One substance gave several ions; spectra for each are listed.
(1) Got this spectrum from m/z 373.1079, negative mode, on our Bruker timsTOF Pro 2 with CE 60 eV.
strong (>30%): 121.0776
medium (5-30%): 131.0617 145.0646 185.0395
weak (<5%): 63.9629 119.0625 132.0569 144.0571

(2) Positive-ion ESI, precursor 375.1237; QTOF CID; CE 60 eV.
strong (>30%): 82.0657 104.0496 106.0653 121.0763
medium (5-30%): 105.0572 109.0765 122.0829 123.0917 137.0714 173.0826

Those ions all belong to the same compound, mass 374.1152 from 373.1079 as [M-H]-, 374.1164 from 375.1237 as [M+H]+.
{"formula": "C16H18N6O3S", "fragments": "from the [M+H]+ precursor, 121.0763 C7H9N2+; 109.0765 C6H9N2+; 106.0653 C7H8N+; 105.0572 C7H7N+; 104.0496 C7H6N+", "smiles": "Cc1c(NS(=O)(=O)c2cn3c(n2)CCCC3)cccc1-n1cn[nH]c1=O"}
